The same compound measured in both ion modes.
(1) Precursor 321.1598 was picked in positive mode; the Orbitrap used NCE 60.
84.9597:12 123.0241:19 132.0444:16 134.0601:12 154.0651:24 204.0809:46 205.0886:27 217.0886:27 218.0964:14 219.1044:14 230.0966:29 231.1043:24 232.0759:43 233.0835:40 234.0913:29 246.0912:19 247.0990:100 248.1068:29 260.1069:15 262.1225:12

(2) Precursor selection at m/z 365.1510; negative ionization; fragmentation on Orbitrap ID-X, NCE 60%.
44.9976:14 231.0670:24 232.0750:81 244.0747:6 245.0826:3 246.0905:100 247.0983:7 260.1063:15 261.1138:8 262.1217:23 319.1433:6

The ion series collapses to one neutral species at 320.1525 from 321.1598 as [M+H]+; 320.1528 from 365.1510 as [M+HCOO]-.
Which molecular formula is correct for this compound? C20H20N2O2
Give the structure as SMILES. COc1cccc(-c2[nH]c3ccccc3c2C2CCC(=O)N2C)c1
